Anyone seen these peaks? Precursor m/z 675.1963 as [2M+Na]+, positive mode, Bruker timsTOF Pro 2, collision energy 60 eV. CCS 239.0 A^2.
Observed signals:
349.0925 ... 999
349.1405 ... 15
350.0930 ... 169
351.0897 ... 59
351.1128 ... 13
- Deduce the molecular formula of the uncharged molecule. C15H19ClN2O4
- Composition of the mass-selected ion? C30H38Cl2N4NaO8+
- Fragment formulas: 349.0925 C15H19ClN2NaO4+
